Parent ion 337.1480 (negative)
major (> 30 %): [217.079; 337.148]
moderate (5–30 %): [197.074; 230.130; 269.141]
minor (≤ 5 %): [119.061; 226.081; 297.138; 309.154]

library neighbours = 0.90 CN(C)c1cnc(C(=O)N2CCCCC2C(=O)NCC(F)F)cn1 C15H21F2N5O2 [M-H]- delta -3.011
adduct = [M-H]-
candidate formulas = C16H20F2N4O2 (-0.5 ppm), C16H28F2OS2 (+0.9 ppm), C13H27ClN4O2S (+2.8 ppm), C12H24FN4O4P (+9.9 ppm); 47 CHNOPSFCl formulas within 10 ppm
formula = C16H20F2N4O2
precursor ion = C16H19F2N4O2-
name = (2S)-1-(2-cyclopropylpyrimidine-4-carbonyl)-N-(2,2-difluoroethyl)piperidine-2-carboxamide
smiles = O=C(NCC(F)F)C1CCCCN1C(=O)c1ccnc(C2CC2)n1
instrument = Bruker timsTOF Pro 2
collision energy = 20 eV
ccs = 180.1
